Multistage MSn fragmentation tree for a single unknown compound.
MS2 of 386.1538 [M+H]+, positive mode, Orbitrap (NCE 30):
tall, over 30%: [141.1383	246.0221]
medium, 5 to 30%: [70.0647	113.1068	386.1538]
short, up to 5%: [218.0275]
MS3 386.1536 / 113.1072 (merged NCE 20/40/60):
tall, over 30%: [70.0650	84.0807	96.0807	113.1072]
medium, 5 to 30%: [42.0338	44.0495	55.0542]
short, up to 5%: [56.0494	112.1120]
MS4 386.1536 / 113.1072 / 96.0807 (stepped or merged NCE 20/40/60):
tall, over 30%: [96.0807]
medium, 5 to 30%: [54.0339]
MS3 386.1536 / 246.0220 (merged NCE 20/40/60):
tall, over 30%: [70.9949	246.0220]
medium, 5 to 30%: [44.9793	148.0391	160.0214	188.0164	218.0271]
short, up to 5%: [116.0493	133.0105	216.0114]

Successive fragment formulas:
C20H24N3O3S+, minus C14H11NO3S gives C6H13N2+, minus H3N gives C6H10N+
C20H24N3O3S+, minus C8H16N2 gives C12H8NO3S+
Formula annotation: C20H23N3O3S. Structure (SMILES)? O=C(Cc1csc(-c2ccc3c(c2)OCO3)n1)N1CCC(N2CCCC2)C1.
